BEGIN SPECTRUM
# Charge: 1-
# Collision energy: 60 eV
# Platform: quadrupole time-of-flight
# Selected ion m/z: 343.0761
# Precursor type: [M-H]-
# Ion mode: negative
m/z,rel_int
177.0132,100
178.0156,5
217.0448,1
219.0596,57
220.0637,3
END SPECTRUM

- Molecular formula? C17H16N2O4S
- Candidate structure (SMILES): CC1CCc2c(sc3ncn(Cc4cc(C(=O)O)co4)c(=O)c23)C1
